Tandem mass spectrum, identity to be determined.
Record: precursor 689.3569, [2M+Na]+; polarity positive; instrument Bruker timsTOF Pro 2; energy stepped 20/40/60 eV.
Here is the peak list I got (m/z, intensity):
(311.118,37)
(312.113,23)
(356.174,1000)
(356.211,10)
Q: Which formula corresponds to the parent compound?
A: C21H23N3O
Q: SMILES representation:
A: Cc1ccc(C(CNC(=O)c2nccc3ccccc23)N(C)C)cc1
Q: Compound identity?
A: N-[2-(dimethylamino)-2-(4-methylphenyl)ethyl]isoquinoline-1-carboxamide
